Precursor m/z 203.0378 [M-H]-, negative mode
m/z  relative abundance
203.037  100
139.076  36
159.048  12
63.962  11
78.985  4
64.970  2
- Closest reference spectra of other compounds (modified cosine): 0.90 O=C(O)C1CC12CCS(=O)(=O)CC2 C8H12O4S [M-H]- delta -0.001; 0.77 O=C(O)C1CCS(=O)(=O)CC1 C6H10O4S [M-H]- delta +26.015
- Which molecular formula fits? C8H12O4S
- Annotate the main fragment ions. 159.048 C7H11O2S-; 139.076 C8H11O2-; 78.985 CH3O2S-; 63.962 O2S-
- Annotation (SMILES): O=C(O)C12CCC(C1)S(=O)(=O)CC2
- MS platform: Orbitrap ID-X
- Which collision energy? NCE 20%
